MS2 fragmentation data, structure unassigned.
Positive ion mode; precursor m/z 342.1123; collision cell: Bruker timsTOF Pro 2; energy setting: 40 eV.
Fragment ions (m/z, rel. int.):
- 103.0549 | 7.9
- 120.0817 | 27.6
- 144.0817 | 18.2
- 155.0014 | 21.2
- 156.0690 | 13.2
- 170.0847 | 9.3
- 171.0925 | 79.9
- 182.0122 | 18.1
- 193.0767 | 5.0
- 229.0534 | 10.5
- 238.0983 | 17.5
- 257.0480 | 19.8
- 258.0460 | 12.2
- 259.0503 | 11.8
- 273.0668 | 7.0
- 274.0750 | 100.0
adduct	[M+H]+
formula	C17H16ClN5O
smiles	NC(=O)c1cnc(NCc2cccc(Cn3cccn3)c2)c(Cl)c1
